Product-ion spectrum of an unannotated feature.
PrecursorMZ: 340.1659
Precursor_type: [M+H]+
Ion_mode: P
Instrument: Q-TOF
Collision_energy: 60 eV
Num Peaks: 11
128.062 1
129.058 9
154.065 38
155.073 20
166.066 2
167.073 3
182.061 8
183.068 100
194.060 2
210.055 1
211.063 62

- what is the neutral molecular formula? C19H21N3O3
- Groups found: amide, lactam, methoxy, aniline nitrogen, benzene ring
- Putative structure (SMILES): COc1ccccc1Nc1ccccc1C(=O)NC1CCN(C)C1=O
